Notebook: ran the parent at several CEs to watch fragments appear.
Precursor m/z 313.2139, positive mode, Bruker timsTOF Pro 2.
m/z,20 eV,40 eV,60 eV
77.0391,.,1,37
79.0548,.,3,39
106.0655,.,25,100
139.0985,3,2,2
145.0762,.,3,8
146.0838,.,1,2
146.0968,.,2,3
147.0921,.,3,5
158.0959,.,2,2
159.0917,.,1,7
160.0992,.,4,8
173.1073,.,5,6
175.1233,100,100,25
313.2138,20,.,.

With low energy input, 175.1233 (C11H15N2+) is the prominent product ion; with high energy input, 106.0655 (C7H8N+) is.
Anyone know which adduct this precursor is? [M+H]+. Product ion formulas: 175.1233 C11H15N2+, 106.0655 C7H8N+, 77.0391 C6H5+. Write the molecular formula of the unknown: C17H24N6. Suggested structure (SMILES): Cc1ccc(CNc2ccnc(N(C)C)n2)c(N2CCCC2)n1.
